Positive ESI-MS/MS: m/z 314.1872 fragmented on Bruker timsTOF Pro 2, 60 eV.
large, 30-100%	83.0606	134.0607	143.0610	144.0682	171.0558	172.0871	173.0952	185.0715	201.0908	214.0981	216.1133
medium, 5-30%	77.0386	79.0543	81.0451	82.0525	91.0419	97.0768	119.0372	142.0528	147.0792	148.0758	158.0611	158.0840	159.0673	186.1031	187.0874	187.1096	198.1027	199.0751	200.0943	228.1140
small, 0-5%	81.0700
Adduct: [M+H]+
Formula: C18H23N3O2
Smiles: COc1ccc(-c2nccc(N(C)CC3CCCOC3)n2)cc1
Name: 2-(4-methoxyphenyl)-N-methyl-N-[(oxan-3-yl)methyl]pyrimidin-4-amine
